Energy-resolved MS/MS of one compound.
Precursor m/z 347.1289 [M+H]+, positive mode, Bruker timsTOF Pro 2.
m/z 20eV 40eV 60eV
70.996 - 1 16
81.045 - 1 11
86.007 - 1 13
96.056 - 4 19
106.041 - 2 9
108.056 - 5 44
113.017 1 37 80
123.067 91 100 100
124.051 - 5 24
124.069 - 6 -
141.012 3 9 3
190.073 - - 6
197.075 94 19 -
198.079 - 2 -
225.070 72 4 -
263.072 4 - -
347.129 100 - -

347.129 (C15H19N6O2S+) is most intense at low collision energy but is overtaken by 123.067 (C5H7N4+) at high collision energy.
Molecular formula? C15H18N6O2S
Report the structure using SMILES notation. Cn1nccc1-c1noc(Cc2csc(NC(=O)C(C)(C)C)n2)n1
